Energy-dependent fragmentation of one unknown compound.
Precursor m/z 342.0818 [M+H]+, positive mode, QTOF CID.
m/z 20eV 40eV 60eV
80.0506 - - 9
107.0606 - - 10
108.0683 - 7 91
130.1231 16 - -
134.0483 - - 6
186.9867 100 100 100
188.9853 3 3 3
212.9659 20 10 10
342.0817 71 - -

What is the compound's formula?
C14H20BrN3O2
Any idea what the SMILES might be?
c1cc(NC(=O)NCC2(C)CCCCO2)c(Br)c(C)n1
